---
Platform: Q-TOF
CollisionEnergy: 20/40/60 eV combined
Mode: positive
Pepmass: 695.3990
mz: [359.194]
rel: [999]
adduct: [2M+Na]+
formula: C18H28N2O4
fragments: 359.194 C18H28N2NaO4+
